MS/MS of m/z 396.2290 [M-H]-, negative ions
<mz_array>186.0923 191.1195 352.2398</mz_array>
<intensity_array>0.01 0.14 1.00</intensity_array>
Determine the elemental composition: C23H31N3O3. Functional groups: carboxylic acid, amide, benzene ring, piperidine, pyrazole. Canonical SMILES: Cc1nn(CC(C)C)c(C)c1CC(=O)N1CCC(C(=O)O)(c2ccccc2)CC1. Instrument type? Bruker timsTOF Pro 2. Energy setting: 20 eV. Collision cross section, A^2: 202.5.
